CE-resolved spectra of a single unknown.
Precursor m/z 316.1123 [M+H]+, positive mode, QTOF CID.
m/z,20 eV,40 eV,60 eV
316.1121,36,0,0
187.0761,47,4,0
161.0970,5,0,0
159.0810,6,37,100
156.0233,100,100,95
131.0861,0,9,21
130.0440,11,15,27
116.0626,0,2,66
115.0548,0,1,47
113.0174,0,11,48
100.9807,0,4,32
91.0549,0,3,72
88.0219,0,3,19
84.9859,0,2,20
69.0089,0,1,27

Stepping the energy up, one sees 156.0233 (C5H6N3OS+) lose its lead to 159.0810 (C11H11O+).
Q: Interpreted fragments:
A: 187.0761 C12H11O2+; 159.0810 C11H11O+; 156.0233 C5H6N3OS+; 131.0861 C10H11+; 130.0440 C4H8N3S+; 116.0626 C9H8+; 115.0548 C9H7+; 113.0174 C4H5N2S+
Q: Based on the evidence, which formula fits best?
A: C16H17N3O2S
Q: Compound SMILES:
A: CCc1nnc(NC(=O)Cc2coc3cc(C)cc(C)c23)s1
